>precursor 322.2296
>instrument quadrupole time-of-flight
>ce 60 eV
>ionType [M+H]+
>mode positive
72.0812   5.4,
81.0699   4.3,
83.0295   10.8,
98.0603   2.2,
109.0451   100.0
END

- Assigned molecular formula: C18H28FN3O
- Major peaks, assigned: 109.0451 C7H6F+; 81.0699 C6H9+; 72.0812 C4H10N+
- Informative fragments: 109.0451 = fluorobenzyl
- Any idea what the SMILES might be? CN(C)CCN(Cc1ccc(F)cc1)C(=O)C1CCCC(N)C1
